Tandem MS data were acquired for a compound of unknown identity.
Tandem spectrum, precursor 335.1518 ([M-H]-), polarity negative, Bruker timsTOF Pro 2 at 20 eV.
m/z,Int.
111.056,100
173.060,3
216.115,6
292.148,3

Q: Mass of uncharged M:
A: 336.1586
Q: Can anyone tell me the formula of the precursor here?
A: C19H19N4O2-
Q: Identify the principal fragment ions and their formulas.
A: 216.115 C12H14N3O-; 111.056 C5H7N2O-
Q: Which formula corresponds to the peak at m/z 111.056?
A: C5H7N2O-
Q: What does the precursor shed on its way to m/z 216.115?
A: C7H5NO
Q: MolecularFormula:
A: C19H20N4O2
Q: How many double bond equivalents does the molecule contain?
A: 12
Q: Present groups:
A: urea, benzene ring
Q: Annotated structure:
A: CCCc1nc(C(NC(=O)Nc2ccccc2)c2ccccc2)no1
